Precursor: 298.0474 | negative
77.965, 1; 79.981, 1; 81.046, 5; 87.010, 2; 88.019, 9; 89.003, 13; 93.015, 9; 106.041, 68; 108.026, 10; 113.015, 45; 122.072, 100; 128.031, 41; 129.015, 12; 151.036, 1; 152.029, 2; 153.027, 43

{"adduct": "[M-H]-", "formula": "C12H11F2N3O2S", "fragments": "122.072 C6H8N3-; 106.041 C5H4N3-; 88.019 C6H2N-", "smiles": "O=S(=O)(Nc1nc(C)cc(C)n1)c1cc(F)cc(F)c1", "instrument": "Bruker timsTOF Pro 2", "collision_energy": "60 eV", "ccs": "252.6"}
